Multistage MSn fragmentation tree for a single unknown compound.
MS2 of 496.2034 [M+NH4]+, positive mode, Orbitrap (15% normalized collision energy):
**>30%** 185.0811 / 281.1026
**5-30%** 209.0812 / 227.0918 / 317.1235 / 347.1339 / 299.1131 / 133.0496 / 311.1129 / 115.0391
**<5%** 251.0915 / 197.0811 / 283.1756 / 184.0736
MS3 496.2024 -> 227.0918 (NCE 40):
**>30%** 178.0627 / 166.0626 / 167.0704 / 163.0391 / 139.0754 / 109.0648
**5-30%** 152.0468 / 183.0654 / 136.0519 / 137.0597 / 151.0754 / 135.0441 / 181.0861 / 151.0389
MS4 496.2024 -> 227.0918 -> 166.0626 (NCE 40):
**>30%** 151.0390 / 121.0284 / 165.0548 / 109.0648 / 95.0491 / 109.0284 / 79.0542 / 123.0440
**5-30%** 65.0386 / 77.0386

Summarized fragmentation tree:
C20H34NO13+ -(C9H19NO8)-> C11H15O5+ -(C2H5O2)-> C9H10O3+
{"formula": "C20H30O13", "smiles": "COc1cc(OC2OC(COC3OCC(O)(CO)C3O)C(O)C(O)C2O)cc(OC)c1OC", "name": "Kelampayoside A", "reported_from": "Nauclea orientalis, Betula maximowicziana and 3 more"}
